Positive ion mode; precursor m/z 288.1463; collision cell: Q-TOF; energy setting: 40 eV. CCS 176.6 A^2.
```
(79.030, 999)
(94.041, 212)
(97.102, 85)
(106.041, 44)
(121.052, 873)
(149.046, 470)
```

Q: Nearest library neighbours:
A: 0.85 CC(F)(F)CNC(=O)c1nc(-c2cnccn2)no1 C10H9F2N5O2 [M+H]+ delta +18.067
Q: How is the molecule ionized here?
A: [M+H]+
Q: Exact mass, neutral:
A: 287.1382
Q: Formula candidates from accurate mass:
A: C11H18FN5O3 (-1.2 ppm), C14H17N5O2 (+2.8 ppm), C13H21NO6 (+7.4 ppm); 19 CHNOPSFCl formulas within 10 ppm
Q: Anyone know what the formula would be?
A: C14H17N5O2
Q: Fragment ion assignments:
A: 149.046 C6H5N4O+, 121.052 C5H5N4+, 106.041 C5H4N3+, 97.102 C7H13+, 79.030 C4H3N2+
Q: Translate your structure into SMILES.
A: CC1(CNC(=O)c2nc(-c3cnccn3)no2)CCCC1
Q: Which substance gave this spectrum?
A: N-[(1-methylcyclopentyl)methyl]-3-(pyrazin-2-yl)-1,2,4-oxadiazole-5-carboxamide
